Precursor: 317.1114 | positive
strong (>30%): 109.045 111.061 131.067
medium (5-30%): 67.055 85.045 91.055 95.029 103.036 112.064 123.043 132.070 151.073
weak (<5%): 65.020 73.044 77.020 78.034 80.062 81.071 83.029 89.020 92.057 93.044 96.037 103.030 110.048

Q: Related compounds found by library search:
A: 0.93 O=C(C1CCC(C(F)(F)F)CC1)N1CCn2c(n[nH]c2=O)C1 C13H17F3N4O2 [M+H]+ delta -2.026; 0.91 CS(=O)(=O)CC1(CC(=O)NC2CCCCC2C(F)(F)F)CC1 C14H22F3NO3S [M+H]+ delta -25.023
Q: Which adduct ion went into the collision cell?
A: [M+H]+
Q: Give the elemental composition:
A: C14H15F3N2O3
Q: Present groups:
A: carboxylic acid, amide, pyridine, trifluoromethyl
Q: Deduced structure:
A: O=C(NC1CCCC(C(F)(F)F)C1)c1ccc(C(=O)O)nc1
Q: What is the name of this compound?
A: 5-{[3-(trifluoromethyl)cyclohexyl]carbamoyl}pyridine-2-carboxylic acid
Q: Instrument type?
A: Bruker timsTOF Pro 2
Q: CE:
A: 60 eV
Q: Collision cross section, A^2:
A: 176.2
